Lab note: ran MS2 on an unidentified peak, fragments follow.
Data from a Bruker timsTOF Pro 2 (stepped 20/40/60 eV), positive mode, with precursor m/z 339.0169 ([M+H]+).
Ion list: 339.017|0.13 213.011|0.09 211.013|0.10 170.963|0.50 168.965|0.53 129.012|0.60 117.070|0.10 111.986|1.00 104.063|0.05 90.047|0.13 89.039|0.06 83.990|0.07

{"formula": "C14H15BrN2OS", "smiles": "c1cc(C(C)(C)CNC(=O)c2cscn2)ccc1Br", "name": "N-[2-(4-bromophenyl)-2-methylpropyl]-1,3-thiazole-4-carboxamide"}
